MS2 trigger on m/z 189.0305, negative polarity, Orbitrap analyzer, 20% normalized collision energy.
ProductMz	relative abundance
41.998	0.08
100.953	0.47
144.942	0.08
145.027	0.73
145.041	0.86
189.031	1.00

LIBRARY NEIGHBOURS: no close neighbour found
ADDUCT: [M-H]-
CANDIDATE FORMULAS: C9H6N2O3 (-0.3 ppm), C7H8F2N2S (+0.8 ppm), C6H10ClF3O (+2.9 ppm), C5H10F3O2P (+3.8 ppm)
FORMULA: C9H6N2O3
NEUTRAL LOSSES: CO2 (carbon dioxide) to 145.041
GROUPS: carboxylic acid, benzene ring
SMILES: O=C(O)c1ccc(-c2ncno2)cc1
